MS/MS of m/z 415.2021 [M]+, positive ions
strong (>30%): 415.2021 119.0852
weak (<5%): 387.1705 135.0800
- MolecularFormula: C26H27N2O3+
- Key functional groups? ester, aniline nitrogen, benzene ring
- Connectivity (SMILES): CCOC(=O)c1ccccc1-c1c2ccc(=[N+](C)C)cc-2oc2cc(N(C)C)ccc12
- Compound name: tetramethylrhodamine ethyl ester(1+)
- MS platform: Orbitrap ID-X
- Collision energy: NCE 20
